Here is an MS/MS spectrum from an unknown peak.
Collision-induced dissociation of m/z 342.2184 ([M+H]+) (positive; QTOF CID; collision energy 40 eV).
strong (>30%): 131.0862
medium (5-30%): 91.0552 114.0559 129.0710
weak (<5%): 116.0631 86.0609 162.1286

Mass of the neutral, [M+H]+ basis: 342.2184 - 1.0073 = 341.2111 Da
Filtering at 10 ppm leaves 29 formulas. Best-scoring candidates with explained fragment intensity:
C17H28FN3O3 -1.0 ppm, 96%
C20H27N3O2 +2.3 ppm, 100%
C18H32NO3P -2.5 ppm, 96%
Fragments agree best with C20H27N3O2, which has 9 rings plus double bonds and a +2.3 ppm error.
Proposed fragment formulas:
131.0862 C10H11+, loss of C10H17N3O2
129.0710 C10H9+, loss of C10H19N3O2
116.0631 C9H8+, loss of C11H20N3O2
91.0552 C7H7+, loss of C13H21N3O2; benzyl/tropylium
For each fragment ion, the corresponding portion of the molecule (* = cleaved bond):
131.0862 *C1CCc2ccccc2C1
129.0710 *C1CCc2ccccc2C1
116.0631 *CCc1ccccc1C*
Conclusion: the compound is CN(C(=O)CCc1nc(C(C)(C)C)no1)C1CCc2ccccc2C1, formula C20H27N3O2.
